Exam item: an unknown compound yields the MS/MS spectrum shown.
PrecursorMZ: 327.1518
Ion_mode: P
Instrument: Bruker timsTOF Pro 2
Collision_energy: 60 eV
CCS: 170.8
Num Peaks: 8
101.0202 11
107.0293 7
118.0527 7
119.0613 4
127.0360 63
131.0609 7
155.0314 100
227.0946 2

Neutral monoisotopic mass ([M+H]+): 327.1518 - 1.0073 = 326.1445 Da
Formula: C16H20F2N2O3, +1.0 ppm, RDBE 7 (one of 42 candidates at 10 ppm).
Consistent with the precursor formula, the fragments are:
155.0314 C8H5F2O+, loss of C8H16N2O2
127.0360 C7H5F2+, loss of C9H16N2O3
107.0293 C7H4F+, loss of C9H17FN2O3
The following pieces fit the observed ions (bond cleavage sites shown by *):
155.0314 *C(=O)c1cc(C)c(F)cc1F
127.0360 *c1cc(C)c(F)cc1F
Answer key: 1-(2,4-difluoro-5-methylbenzoyl)-2-(methoxymethyl)-N-methylpyrrolidine-2-carboxamide (C16H20F2N2O3); SMILES CNC(=O)C1(COC)CCCN1C(=O)c1cc(C)c(F)cc1F
